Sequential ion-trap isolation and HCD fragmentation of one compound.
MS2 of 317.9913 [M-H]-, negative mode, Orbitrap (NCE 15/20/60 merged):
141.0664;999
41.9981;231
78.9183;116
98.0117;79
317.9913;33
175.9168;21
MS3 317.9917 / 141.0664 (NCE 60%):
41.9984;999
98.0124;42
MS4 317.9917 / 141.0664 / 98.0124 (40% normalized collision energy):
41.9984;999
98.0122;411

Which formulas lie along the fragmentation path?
C10H13BrN3O2S-, minus C4H4BrNS gives C6H9N2O2-, minus C3H7 gives C3H2N2O2-
Which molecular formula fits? C10H14BrN3O2S
Which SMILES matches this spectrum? CC(C)C(NC(=O)Nc1cscc1Br)C(N)=O
